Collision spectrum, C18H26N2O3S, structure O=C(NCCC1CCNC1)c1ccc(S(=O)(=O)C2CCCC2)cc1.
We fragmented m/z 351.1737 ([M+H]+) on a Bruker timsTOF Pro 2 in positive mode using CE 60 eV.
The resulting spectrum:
1) 93.034 = 14 <C6H5O+>
2) 98.097 = 13 <C6H12N+>
3) 104.026 = 16 <C7H4O+>
4) 121.029 = 100
5) 168.996 = 20 <C7H5O3S+>
6) 237.058 = 2 <C12H13O3S+>
